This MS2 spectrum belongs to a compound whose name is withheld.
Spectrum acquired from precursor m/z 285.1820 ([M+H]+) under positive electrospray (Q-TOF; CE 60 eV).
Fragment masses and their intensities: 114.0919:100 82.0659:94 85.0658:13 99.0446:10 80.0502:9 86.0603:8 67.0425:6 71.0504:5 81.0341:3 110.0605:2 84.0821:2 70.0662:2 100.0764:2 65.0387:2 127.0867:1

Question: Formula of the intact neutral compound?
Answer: C14H24N2O4
Question: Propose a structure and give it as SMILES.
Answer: C1(OCC)CC(C(=O)N2CCCC2(COC)C(N)=O)C1
